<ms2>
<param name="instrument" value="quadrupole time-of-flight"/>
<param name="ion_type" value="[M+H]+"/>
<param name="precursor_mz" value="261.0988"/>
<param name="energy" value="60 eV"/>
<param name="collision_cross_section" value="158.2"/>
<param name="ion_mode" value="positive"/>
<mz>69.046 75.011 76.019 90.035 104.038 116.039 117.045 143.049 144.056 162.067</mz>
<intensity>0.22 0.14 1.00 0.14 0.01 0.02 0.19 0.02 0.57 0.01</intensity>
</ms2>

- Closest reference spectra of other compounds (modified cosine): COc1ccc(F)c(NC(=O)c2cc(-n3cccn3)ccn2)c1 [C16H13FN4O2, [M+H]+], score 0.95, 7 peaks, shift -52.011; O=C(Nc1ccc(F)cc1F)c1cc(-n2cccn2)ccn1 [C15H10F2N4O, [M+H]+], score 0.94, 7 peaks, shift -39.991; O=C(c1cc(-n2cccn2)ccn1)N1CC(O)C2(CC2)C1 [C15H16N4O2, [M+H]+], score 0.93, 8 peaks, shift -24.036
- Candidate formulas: C12H12N4O3 (+2.2 ppm), C12H20O2S2 (+4.0 ppm), C10H17N2O4P (-4.1 ppm), C9H16ClF3N2O (+4.6 ppm); 24 CHNOPSFCl formulas within 10 ppm
- Which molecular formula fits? C12H12N4O3
- Predicted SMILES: O=C(O)CCNC(=O)c1cc(-n2cccn2)ccn1
